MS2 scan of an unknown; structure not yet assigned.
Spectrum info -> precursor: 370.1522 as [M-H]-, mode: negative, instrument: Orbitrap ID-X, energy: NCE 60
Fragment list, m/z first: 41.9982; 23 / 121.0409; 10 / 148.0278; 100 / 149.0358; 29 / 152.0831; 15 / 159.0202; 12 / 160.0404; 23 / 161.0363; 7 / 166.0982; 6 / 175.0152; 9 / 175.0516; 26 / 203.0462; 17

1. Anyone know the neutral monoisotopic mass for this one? 371.1594
2. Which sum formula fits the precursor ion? C18H20N5O4-
3. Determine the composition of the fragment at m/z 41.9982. CNO-
4. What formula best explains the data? C18H21N5O4
5. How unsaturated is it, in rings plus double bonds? 11
6. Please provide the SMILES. Cc1noc(C2CCN(C(=O)Nc3ccc4c(c3)NC(=O)C(C)O4)CC2)n1
